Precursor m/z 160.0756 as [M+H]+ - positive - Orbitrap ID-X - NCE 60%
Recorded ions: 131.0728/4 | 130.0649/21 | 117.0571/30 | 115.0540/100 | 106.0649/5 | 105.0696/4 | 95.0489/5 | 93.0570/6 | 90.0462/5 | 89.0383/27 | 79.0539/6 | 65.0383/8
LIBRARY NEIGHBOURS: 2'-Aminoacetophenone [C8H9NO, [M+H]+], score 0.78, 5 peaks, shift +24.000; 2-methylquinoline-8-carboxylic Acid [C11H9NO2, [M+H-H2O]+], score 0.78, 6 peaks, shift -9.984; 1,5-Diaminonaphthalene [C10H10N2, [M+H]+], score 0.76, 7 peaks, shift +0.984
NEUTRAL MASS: 159.0684
FORMULA: C10H9NO
PRECURSOR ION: C10H10NO+
FRAGMENTS: 130.0649 C9H8N+, 115.0540 C9H7+, 93.0570 C6H7N+
NEUTRAL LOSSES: CH2O (formaldehyde) to 130.0649
NAME: 3-(furan-2-yl)aniline
SMILES: Nc1cccc(-c2ccco2)c1
